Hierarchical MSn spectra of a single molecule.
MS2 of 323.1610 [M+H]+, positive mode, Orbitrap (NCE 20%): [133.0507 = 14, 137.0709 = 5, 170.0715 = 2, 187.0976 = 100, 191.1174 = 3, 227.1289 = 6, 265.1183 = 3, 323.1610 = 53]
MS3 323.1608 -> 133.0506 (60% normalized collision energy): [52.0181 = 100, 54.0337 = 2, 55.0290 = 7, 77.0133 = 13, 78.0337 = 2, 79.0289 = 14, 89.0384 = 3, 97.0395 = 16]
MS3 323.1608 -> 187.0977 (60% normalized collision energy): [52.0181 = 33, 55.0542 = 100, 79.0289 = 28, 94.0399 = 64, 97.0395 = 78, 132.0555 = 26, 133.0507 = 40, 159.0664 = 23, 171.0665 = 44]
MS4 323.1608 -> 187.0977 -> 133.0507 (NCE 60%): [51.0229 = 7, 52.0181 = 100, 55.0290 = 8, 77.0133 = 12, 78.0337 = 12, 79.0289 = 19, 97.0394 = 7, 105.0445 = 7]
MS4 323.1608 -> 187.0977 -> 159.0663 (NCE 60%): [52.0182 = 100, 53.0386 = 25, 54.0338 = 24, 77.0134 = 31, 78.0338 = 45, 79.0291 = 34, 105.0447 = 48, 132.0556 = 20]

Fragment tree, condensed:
C17H19N6O+ -(C11H14N2O)-> C6H5N4+
C17H19N6O+ -(C7H8N2O)-> C10H11N4+ -(C4H6)-> C6H5N4+
C17H19N6O+ -(C7H8N2O)-> C10H11N4+ -(C2H4)-> C8H7N4+
1. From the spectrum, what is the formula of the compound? C17H18N6O
2. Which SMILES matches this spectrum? N#Cc1nccnc1N1CCC(COc2ccc(C3CC3)nn2)C1
